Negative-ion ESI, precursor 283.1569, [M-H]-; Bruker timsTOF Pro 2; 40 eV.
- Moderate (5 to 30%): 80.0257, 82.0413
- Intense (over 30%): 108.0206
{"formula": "C16H20N4O", "groups": "amide, benzene ring, pyrrolidine", "smiles": "Cc1ccc(C2CCCN2C(=O)Cc2nc[nH]n2)cc1C"}
